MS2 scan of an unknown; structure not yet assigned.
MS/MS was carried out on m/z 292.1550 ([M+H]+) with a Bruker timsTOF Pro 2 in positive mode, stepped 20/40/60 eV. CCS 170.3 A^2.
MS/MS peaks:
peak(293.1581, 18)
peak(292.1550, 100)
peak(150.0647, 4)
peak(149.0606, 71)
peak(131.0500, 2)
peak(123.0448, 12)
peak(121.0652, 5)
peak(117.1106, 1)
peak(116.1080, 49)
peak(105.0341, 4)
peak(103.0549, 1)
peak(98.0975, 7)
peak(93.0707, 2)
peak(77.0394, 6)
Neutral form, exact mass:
291.1471
What's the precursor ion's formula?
C16H22NO4+
Top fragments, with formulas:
149.0606 C9H9O2+; 123.0448 C7H7O2+; 116.1080 C6H14NO+; 98.0975 C6H12N+; 77.0394 C6H5+
Informative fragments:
77.0394 = phenyl
Anyone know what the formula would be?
C16H21NO4
Resolved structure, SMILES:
c12cc(CC(=O)N3CCC(CO)CC3)ccc1OCCO2
Compound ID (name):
2-(2,3-dihydro-1,4-benzodioxin-6-yl)-1-[4-(hydroxymethyl)piperidin-1-yl]ethan-1-one
